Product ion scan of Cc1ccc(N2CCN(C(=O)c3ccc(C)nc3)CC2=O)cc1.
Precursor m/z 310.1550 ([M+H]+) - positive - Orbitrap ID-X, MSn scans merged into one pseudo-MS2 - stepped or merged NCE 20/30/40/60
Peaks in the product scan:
# Mass | I | ion
51.023 | 3 | 
65.039 | 19 | 
91.054 | 2 | C7H7+
92.049 | 32 | C6H6N+
94.065 | 4 | C6H8N+
103.054 | 2 | C8H7+
110.060 | 62 | 
118.065 | 4 | C8H8N+
119.073 | 10 | C8H9N+
120.044 | 100 | C7H6NO+
122.060 | 5 | C7H8NO+
130.065 | 14 | C9H8N+
131.073 | 16 | C9H9N+
134.096 | 26 | C9H12N+
137.071 | 4 | C7H9N2O+
146.096 | 55 | C10H12N+
163.087 | 4 | C9H11N2O+
253.134 | 15 | C16H17N2O+
282.161 | 6 | C17H20N3O+
310.155 | 68 | C18H20N3O2+
